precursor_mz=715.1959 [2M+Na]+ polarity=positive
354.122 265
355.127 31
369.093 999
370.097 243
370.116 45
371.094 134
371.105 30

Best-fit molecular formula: C14H22N2O4S2. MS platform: Bruker timsTOF Pro 2. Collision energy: 60 eV. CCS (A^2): 240.3.
